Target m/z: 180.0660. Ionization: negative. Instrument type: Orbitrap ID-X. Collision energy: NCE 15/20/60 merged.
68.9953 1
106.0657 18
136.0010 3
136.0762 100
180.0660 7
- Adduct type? [M-H]-
- Neutral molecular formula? C9H11NO3
- Give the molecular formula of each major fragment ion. 136.0762 C8H10NO-; 106.0657 C7H8N-
- Tentative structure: N#CC1(C(=O)O)CC12CCOCC2
